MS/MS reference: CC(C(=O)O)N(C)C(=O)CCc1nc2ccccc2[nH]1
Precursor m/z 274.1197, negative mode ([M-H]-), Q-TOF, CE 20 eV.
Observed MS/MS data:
TALL (over 30%): 102.056 [C4H8NO2-], 171.057 [C10H7N2O-] | MEDIUM (5 to 30%): 143.060, 230.131 [C13H16N3O-], 274.123 [C14H16N3O3-] | SHORT (up to 5%): 143.057
CCS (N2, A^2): 163.1
